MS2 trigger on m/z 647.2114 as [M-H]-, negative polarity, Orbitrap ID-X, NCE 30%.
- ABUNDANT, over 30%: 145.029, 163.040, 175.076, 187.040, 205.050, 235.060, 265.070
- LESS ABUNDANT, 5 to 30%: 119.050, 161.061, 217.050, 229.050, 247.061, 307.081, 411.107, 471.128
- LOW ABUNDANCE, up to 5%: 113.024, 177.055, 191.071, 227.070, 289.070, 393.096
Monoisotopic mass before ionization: 648.2207. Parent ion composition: C35H35O12-. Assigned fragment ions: 187.040 C11H7O3-, 163.040 C9H7O3-, 145.029 C9H5O2-. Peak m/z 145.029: C9H5O2-. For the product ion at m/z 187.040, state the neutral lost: C24H28O9. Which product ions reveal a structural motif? 163.040 = coumarate. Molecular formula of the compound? C35H36O12. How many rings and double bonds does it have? 18. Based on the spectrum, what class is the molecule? Phenylpropanoids and polyketides > Cinnamic acids and derivatives > Hydroxycinnamic acids and derivatives. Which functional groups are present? ester; phenol; alcohol; benzene ring. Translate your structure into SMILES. CC1CC(OC2OC(COC(=O)C=Cc3ccc(O)cc3)C(OC(=O)C=Cc3ccc(O)cc3)C(O)C2O)Cc2cc(O)cc(O)c21. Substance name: feroxin B.
